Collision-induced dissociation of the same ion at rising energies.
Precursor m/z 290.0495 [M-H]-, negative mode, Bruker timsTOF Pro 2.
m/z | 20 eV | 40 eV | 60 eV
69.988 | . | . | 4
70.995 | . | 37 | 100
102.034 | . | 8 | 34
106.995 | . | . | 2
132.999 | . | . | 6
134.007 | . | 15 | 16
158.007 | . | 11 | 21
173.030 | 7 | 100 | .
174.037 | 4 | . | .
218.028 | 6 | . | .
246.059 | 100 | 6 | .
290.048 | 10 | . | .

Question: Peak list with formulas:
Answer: 246.059 C13H12NO2S-; 173.030 C10H7NS-; 158.007 C9H4NS-; 134.007 C7H4NS-
Question: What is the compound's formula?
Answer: C14H13NO4S
Question: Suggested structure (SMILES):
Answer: c1(-c2cccc(C(=O)O)c2)nc(C)c(C(=O)OCC)s1
Question: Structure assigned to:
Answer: 3-[5-(ethoxycarbonyl)-4-methyl-1,3-thiazol-2-yl]benzoic acid
